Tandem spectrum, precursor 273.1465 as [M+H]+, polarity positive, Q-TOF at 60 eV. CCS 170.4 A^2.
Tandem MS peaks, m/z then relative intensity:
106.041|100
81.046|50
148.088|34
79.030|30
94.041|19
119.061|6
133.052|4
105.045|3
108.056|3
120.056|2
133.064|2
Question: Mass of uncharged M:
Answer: 272.1386
Question: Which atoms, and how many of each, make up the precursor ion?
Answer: C13H17N6O+
Question: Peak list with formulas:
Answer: 148.088 C8H10N3+; 106.041 C5H4N3+; 94.041 C4H4N3+; 81.046 C4H5N2+; 79.030 C4H3N2+
Question: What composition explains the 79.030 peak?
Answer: C4H3N2+
Question: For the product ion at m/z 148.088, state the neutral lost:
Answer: C5H7N3O
Question: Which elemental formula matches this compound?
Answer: C13H16N6O
Question: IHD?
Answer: 9
Question: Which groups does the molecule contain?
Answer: amide; aniline nitrogen; pyrrolidine; imidazole; pyrimidine
Question: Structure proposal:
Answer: O=C(NCc1ncc[nH]1)c1ccnc(N2CCCC2)n1
